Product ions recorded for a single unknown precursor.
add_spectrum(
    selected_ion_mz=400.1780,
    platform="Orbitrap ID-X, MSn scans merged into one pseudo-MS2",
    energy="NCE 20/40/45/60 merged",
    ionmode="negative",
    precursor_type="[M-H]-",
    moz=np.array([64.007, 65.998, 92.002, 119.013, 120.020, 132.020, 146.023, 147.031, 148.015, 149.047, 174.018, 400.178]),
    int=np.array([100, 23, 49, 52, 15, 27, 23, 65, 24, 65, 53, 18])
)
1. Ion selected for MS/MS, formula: C23H22N5O2-
2. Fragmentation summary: 174.018 C7H2N4O2-, 149.047 C6H5N4O-, 147.031 C6H3N4O-, 132.020 C6H2N3O-, 119.013 C5HN3O-
3. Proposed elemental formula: C23H23N5O2
4. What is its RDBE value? 15
5. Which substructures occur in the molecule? amide; benzene ring; pyrazole; pyrimidine
6. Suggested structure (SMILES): O=C(Cn1ncc2c(=O)[nH]cnc21)NC(CCCc1ccccc1)c1ccccc1
